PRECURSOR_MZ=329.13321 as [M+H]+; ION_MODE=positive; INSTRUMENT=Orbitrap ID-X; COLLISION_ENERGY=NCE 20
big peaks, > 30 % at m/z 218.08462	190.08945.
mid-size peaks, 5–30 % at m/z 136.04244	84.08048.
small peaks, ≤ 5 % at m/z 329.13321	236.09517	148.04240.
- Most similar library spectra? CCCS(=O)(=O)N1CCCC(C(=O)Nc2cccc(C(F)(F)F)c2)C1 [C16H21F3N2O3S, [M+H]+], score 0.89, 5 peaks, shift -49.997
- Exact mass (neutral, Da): 328.1257
- Which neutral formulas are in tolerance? C15H21FN2O3S (+0.7 ppm), C9H21ClN6O5 (-0.8 ppm), C17H25ClO2S (-1.4 ppm), C12H22F2N2O4S (-2.7 ppm), C10H25ClN6S2 (-3.4 ppm); 30 CHNOPSFCl formulas within 5 ppm
- Molecular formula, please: C15H21FN2O3S
- Interpreted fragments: 218.08462 C9H16NO3S+; 190.08945 C8H16NO2S+; 136.04244 C4H10NO2S+; 84.08048 C5H10N+
- Seeing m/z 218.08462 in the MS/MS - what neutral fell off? C6H6FN
- Annotated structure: CCCS(=O)(=O)N1CCC(C(=O)Nc2ccccc2F)CC1
